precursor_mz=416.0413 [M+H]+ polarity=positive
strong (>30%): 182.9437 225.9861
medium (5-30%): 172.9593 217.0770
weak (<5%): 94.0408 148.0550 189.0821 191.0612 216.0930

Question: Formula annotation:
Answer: C19H15BrFN3O2
Question: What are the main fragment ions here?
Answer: 225.9861 C9H9BrNO+, 217.0770 C12H10FN2O+, 191.0612 C10H8FN2O+, 182.9437 C7H4BrO+
Question: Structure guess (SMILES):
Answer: O=C(NCCn1nc(-c2ccc(F)cc2)ccc1=O)c1cccc(Br)c1
Question: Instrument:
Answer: Orbitrap ID-X
Question: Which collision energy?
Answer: NCE 60
